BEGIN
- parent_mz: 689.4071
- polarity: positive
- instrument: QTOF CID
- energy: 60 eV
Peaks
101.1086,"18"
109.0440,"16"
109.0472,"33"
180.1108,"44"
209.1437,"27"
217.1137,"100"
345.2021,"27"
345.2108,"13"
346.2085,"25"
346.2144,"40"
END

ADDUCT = [2M+H]+
NEUTRAL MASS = 344.2012
PRECURSOR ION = C38H51F2N8O2+
FRAGMENTS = 217.1137 C13H14FN2+, 209.1437 C12H18FN2+, 109.0440 C7H6F+, 101.1086 C5H13N2+
DIAGNOSTIC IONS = 109.0440 = fluorobenzyl
FORMULA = C19H25FN4O
RDBE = 9
GROUPS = amide; tertiary amine; benzene ring; piperazine; pyrazole; aryl fluoride
SMILES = Cc1n[nH]c(C)c1CC(=O)N1CCN(Cc2ccc(F)cc2)CC1C
NAME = 2-(3,5-dimethyl-1H-pyrazol-4-yl)-1-{4-[(4-fluorophenyl)methyl]-2-methylpiperazin-1-yl}ethan-1-one
